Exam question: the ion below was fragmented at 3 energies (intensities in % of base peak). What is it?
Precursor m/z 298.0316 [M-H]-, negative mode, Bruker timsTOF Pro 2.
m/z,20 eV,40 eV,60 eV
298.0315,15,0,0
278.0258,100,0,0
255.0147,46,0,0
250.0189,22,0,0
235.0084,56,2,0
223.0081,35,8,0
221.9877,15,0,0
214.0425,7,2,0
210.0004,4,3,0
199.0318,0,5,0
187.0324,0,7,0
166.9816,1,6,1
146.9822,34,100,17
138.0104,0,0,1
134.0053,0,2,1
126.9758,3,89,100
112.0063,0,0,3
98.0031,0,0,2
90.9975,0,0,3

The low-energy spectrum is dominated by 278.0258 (C11H6ClFN5O-), the high-energy spectrum by 126.9758 (C6HClF-).
formula	C11H8ClF2N5O
smiles	O=C(NC1(c2nnn[nH]2)CC1)c1cc(F)c(Cl)cc1F
